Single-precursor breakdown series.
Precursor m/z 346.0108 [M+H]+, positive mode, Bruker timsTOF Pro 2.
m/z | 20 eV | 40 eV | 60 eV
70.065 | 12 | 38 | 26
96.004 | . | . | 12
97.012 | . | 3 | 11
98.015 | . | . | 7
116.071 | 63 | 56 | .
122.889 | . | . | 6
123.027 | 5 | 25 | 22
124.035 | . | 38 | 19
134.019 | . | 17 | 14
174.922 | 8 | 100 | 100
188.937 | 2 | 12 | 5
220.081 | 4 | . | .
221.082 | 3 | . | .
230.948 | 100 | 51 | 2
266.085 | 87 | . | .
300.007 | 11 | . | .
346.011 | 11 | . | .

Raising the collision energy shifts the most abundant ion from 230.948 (C8H8BrOS+) to 174.922 (C5H4BrS+).
1. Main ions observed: 300.007 C12H15BrNOS+, 266.085 C13H16NO3S+, 230.948 C8H8BrOS+, 188.937 C6H6BrS+, 174.922 C5H4BrS+, 134.019 C8H6S+, 124.035 C7H8S+, 123.027 C7H7S+
2. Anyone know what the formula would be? C13H16BrNO3S
3. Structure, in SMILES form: O=C(O)C1CCCN1C(=O)CCCc1ccc(Br)s1
4. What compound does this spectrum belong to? (2R)-1-[4-(5-bromothiophen-2-yl)butanoyl]pyrrolidine-2-carboxylic acid
